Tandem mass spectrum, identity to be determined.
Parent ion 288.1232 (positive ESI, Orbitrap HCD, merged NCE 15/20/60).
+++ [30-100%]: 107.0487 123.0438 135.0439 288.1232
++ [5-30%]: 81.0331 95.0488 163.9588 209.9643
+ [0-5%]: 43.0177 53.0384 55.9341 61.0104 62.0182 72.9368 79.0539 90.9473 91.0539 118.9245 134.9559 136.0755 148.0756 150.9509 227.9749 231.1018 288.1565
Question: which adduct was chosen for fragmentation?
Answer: [M+H]+
Question: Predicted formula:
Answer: C16H17NO4
Question: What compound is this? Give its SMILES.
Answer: Cc1cc(C(=O)N(C)Cc2ccc(C(=O)O)cc2)c(C)o1
